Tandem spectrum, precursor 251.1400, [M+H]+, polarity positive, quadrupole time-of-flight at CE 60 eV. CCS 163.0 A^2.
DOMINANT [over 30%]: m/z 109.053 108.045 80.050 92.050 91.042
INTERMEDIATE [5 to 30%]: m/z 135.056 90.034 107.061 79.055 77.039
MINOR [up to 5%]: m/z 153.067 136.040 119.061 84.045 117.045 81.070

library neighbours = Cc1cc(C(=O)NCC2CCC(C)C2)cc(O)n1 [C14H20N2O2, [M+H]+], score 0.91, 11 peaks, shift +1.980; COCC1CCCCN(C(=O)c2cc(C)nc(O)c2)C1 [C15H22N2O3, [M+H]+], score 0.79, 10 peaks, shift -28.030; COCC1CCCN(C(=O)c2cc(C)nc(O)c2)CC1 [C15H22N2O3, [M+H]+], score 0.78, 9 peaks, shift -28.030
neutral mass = 250.1317
formula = C13H18N2O3
fragments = 109.053 C6H7NO+; 108.045 C6H6NO+; 80.050 C5H6N+
smiles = Cc1cc(C(=O)NCC2CCCOC2)cc(O)n1
